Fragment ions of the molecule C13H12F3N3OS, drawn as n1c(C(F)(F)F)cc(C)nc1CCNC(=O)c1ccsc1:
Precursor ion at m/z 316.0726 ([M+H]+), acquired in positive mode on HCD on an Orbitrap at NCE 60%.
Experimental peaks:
54.034  3 (C3H4N+);
85.010  6 (C4H5S+);
110.990  100 (C5H3OS+);
119.060  9 (C7H7N2+);
128.016  3 (C5H6NOS+);
169.057  3 (C8H7F2N2+);
187.068  23;
189.063  73 (C8H8F3N2+)
